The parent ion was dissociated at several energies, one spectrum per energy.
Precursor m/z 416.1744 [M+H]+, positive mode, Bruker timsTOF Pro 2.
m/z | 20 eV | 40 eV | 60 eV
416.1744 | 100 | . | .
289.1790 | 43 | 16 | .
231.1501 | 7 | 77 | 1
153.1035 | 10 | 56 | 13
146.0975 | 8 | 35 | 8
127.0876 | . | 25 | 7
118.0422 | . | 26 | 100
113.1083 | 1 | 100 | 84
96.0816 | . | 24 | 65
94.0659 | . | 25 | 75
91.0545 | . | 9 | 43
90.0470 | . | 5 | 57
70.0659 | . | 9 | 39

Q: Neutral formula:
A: C22H26ClN3O3
Q: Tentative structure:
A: CNC(=O)CN1CCC(NC(=O)C(Oc2ccc(Cl)cc2)c2ccccc2)CC1
